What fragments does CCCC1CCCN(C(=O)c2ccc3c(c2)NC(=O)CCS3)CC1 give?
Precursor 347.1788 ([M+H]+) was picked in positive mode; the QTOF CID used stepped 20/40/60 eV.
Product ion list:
117.058 3
122.007 7
124.022 5
136.023 5
150.001 2
150.038 3
151.021 7
152.018 7
168.139 2
178.033 8
206.028 66
208.025 4
293.168 7
347.179 100
